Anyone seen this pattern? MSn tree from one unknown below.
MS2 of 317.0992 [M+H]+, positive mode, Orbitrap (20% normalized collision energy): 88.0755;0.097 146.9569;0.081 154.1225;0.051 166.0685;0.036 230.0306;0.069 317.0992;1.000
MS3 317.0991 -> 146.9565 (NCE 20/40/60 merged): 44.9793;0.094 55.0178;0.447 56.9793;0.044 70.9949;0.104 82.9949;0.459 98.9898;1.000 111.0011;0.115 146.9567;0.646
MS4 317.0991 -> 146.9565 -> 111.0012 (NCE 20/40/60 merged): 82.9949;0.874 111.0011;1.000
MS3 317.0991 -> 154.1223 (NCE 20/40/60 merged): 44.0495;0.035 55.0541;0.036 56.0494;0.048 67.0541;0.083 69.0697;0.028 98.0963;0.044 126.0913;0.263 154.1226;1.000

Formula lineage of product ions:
C13H21N2O3S2+ -(C9H18N2O)-> C4H3O2S2+
C13H21N2O3S2+ -(C4H5NO2S2)-> C9H16NO+
1. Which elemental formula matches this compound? C13H20N2O3S2
2. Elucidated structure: O=S(=O)(NCC1(N2CCOCC2)CCC1)c1cccs1
